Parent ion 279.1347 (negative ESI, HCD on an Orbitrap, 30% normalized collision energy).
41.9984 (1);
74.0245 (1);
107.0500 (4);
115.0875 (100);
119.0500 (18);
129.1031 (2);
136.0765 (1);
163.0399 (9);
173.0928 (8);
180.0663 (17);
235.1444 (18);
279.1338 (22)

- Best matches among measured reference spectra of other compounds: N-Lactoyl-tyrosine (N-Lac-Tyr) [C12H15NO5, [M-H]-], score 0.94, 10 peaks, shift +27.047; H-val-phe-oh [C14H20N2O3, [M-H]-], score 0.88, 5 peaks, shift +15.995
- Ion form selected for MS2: [M-H]-
- Molecular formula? C14H20N2O4
- Assigned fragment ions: 235.1444 C13H19N2O2-; 119.0500 C8H7O-; 115.0875 C5H11N2O-
- Class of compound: Carboxylic acids and derivatives / Amino acids, peptides, and analogues
- Name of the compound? Val-Tyr
- SMILES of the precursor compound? CC(C)C(N)C(=O)NC(Cc1ccc(O)cc1)C(=O)O
